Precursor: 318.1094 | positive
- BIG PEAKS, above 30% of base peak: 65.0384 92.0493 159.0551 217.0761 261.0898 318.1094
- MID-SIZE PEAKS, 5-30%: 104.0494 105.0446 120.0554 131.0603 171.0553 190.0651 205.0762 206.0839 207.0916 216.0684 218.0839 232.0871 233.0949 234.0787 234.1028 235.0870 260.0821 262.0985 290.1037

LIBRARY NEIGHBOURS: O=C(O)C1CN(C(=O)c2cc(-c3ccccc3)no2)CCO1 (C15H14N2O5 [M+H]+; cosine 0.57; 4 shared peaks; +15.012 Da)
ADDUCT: [M+H]+
NEUTRAL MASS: 317.1025
FORMULA: C16H11N7O
FRAGMENTS: 105.0446 C6H5N2+
SMILES: O=c1c2cnn(-c3ccccc3)c2nnn1N=Cc1cccnc1
NAME: 7-phenyl-3-[(3-pyridinylmethylene)amino]-3,7-dihydro-4H-pyrazolo[3,4-d][1,2,3]triazin-4-one
INSTRUMENT: Orbitrap ID-X, MSn scans merged into one pseudo-MS2
COLLISION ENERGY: stepped or merged NCE 20/30/40/60
